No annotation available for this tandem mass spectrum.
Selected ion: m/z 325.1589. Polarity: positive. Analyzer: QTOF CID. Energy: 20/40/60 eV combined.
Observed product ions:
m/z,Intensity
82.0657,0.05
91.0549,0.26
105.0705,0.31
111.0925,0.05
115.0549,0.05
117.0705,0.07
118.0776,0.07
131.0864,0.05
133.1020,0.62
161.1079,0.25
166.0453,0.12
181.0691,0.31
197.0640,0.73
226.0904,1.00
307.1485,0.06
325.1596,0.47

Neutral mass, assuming [M+H]+: 325.1589 - 1.0073 = 324.1516 Da.
At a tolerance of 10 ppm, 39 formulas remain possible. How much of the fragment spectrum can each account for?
C14H18F2N6O +1.9 ppm, 89%
C16H24N2O3S +2.7 ppm, 98%
C17H17FN6 +5.4 ppm, 88%
C10H25N6O2PS +5.8 ppm, 88%
C9H21FN8O2S +7.4 ppm, 96%
Top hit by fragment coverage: C16H24N2O3S [+2.7 ppm, RDBE 6]
Peak-by-peak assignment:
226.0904 C11H16NO2S+, loss of C5H9NO
197.0640 C10H13O2S+, loss of C6H12N2O
181.0691 C10H13OS+, loss of C6H12N2O2
166.0453 C9H10OS+, loss of C7H15N2O2
133.1020 C10H13+, loss of C6H12N2O3S
118.0776 C9H10+, loss of C7H15N2O3S
117.0705 C9H9+, loss of C7H16N2O3S
Suggested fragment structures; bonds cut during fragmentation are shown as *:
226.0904 *CNS(=O)(=O)c1ccc(C(C)(C)C)cc1
197.0640 *S(=O)(=O)c1ccc(C(C)(C)C)cc1
133.1020 *c1ccc(C(C)(C)C)cc1
Confirmed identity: 3-(4-tert-butylbenzenesulfonamido)-N-(prop-2-en-1-yl)propanamide, C16H24N2O3S, O=S(=O)(NCCC(=O)NCC=C)c1ccc(C(C)(C)C)cc1
